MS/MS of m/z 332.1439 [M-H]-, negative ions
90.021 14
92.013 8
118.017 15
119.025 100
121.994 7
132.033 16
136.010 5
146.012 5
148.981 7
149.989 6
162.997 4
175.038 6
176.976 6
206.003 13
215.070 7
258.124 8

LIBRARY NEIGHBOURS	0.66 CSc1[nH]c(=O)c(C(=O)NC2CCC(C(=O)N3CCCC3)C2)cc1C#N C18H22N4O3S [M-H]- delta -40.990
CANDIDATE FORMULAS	C11H22F3N3O5 (+0.1 ppm), C17H23N3O2S (+0.2 ppm), C19H24ClNO2 (+4.9 ppm); 46 CHNOPSFCl formulas within 10 ppm
FORMULA	C17H23N3O2S
FRAGMENTS	119.025 C6H3N2O-, 118.017 C6H2N2O-, 90.021 C5H2N2-
SMILES	CSc1[nH]c(=O)c(C(=O)NCC2(CC(C)C)CCC2)cc1C#N
NAME	5-cyano-N-{[1-(2-methylpropyl)cyclobutyl]methyl}-6-(methylsulfanyl)-2-oxo-1,2-dihydropyridine-3-carboxamide
INSTRUMENT	Bruker timsTOF Pro 2
COLLISION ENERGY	60 eV
CCS	184.9
